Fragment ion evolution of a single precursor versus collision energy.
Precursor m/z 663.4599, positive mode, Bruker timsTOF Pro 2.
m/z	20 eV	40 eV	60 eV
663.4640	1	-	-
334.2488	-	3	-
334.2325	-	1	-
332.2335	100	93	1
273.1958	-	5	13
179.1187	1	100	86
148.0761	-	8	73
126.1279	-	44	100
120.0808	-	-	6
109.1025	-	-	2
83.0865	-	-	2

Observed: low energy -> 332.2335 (C19H30N3O2+) base peak; high energy -> 126.1279 (C8H16N+) base peak.
Adduct: [2M+H]+
Fragments: 332.2335 C19H30N3O2+; 273.1958 C17H25N2O+; 179.1187 C10H15N2O+; 148.0761 C9H10NO+; 126.1279 C8H16N+
Formula: C19H29N3O2
Smiles: CNC(=O)c1ccc(CN(C)C(=O)C(N)CC2CCCCC2)cc1
